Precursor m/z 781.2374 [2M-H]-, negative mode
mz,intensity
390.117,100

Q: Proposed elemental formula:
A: C17H20F3NO6
Q: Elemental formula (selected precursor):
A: C34H39F6N2O12-
Q: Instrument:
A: Bruker timsTOF Pro 2
Q: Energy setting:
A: 20 eV
Q: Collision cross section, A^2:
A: 261.4
